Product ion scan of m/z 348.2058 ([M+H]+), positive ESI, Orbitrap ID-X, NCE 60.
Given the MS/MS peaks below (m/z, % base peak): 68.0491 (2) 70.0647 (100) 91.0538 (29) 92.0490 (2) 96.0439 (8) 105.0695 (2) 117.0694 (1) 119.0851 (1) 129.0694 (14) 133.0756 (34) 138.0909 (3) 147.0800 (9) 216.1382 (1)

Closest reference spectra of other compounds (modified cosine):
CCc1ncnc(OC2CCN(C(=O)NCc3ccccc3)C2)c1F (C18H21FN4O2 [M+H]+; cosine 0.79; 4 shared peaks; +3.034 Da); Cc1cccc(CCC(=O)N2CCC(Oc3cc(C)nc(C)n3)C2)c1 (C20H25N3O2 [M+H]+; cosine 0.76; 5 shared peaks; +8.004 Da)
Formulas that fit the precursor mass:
C11H27F2N5O5 (+1.4 ppm), C15H30N3O4P (+3.3 ppm), C22H25N3O (-3.6 ppm), C14H27ClFN7 (-4.4 ppm); 11 CHNOPSFCl formulas within 5 ppm
Provide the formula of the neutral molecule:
C22H25N3O
Which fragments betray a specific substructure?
91.0538 = benzyl/tropylium, 70.0647 = pyrrolinium (proline/pyrrolidine immonium)
What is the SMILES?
Cc1nc2ccccc2n1C1CCN(C(=O)CCCc2ccccc2)C1
